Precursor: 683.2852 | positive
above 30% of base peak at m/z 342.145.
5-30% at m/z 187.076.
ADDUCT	[2M+H]+
NEUTRAL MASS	341.1376
FORMULA	C18H19N3O4
SMILES	C1OCCN(C(=O)c2coc3ccc(C(C)C)cc23)C1c1ncon1
INSTRUMENT	Bruker timsTOF Pro 2
COLLISION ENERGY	20 eV
CCS	248.6
